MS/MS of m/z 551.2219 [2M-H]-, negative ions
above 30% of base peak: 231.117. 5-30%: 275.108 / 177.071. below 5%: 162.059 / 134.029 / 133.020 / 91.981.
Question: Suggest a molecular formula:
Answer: C11H20N2O4S
Question: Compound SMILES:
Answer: CC1CCCN(S(=O)(=O)N2CCC(C(=O)O)C2)C1
Question: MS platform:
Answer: Bruker timsTOF Pro 2
Question: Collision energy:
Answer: 60 eV
Question: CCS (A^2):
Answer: 221.7
